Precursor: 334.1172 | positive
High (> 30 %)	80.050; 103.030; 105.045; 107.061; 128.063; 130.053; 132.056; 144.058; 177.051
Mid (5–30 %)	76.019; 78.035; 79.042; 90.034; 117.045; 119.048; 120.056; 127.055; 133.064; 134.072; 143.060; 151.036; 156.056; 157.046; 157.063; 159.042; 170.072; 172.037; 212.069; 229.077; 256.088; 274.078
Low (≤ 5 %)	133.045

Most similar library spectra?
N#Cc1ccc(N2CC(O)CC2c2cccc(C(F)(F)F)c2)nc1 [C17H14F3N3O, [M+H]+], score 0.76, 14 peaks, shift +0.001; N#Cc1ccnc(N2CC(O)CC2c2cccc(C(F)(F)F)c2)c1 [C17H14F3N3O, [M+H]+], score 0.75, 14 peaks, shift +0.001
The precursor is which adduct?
[M+H]+
Which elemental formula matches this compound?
C17H14F3N3O
Formula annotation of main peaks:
177.051 C11H7F2+; 159.042 C8H6F3+; 134.072 C7H8N3+; 133.064 C9H9O+; 132.056 C7H6N3+; 117.045 C7H5N2+; 107.061 C6H7N2+; 103.030 C6H3N2+
SMILES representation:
N#Cc1cccnc1N1CC(O)CC1c1cccc(C(F)(F)F)c1
MS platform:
Bruker timsTOF Pro 2
Energy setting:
60 eV
CCS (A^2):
172.9
